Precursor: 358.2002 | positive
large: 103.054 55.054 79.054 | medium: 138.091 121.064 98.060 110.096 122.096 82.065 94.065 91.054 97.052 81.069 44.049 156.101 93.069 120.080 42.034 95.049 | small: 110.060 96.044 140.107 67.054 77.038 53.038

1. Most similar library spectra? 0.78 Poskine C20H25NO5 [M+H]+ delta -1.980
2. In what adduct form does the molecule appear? [M]+
3. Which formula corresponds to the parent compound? C21H28NO4+
4. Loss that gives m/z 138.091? C13H16O3
5. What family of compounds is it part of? Beta hydroxy acids and derivatives
6. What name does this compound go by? cimetropium
7. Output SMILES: C[N+]1(CC2CC2)C2CC(OC(=O)C(CO)c3ccccc3)CC1C1OC12
8. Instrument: Orbitrap ID-X
9. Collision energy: 60% (normalized)
